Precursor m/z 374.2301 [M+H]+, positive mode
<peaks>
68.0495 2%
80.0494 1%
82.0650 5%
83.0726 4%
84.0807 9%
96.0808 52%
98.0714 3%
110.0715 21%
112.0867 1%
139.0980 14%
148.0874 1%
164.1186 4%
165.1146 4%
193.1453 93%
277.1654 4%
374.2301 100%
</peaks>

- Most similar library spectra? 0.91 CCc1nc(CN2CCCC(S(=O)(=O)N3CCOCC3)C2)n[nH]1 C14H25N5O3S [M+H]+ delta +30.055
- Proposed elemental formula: C18H27N7O2
- Present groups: tertiary amine, piperidine, morpholine
- Candidate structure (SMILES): CCc1nc(CN2CCCC(n3ncc(N4CCOCC4)cc3=O)C2)n[nH]1
- Which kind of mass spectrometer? Bruker timsTOF Pro 2
- CE: stepped 20/40/60 eV
- Collision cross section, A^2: 196.5
